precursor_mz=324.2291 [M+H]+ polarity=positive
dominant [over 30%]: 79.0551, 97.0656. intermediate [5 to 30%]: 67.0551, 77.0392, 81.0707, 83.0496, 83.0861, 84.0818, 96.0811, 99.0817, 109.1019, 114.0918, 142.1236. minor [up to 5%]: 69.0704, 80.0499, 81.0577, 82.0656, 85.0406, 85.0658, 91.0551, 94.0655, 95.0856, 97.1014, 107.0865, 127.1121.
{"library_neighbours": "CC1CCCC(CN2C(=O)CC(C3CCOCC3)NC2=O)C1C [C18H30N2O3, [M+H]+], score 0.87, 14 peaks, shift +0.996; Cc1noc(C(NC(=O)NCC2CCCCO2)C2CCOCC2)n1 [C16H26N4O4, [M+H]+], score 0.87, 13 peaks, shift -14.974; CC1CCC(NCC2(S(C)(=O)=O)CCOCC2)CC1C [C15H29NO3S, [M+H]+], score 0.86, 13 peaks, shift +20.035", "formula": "C17H29N3O3", "smiles": "n1oc(C(NC(C)CC2CCOCC2)C2CCOCC2)nc1C", "instrument": "Bruker timsTOF Pro 2", "collision_energy": "60 eV", "ccs": "177.9"}
